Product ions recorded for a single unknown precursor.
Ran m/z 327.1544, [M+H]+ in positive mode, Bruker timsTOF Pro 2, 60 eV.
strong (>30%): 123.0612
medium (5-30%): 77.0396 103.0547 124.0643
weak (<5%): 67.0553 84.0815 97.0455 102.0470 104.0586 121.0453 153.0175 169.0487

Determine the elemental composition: C16H23FN2O2S
What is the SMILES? C(NC(=O)NC1CCC(OC)C1)c1ccc(F)cc1CSC
